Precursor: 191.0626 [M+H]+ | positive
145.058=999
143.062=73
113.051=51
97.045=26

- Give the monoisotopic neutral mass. 190.0554
- Identify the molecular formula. C7H8F2N2O2
- List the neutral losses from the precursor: CH2O2 (formic acid (or H2O + CO)) to 145.058
- Calc. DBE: 4
- SMILES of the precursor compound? Cc1cc(C(F)F)n(CC(=O)O)n1
- Instrument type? Orbitrap ID-X
- Which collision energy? NCE 30%
